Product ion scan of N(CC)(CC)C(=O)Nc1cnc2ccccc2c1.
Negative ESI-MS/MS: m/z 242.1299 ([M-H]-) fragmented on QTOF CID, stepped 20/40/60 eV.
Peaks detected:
116.051 0.10
143.061 1.00 "C9H7N2-"
169.040 0.13 "C10H5N2O-"
242.130 0.56 "C14H16N3O-"
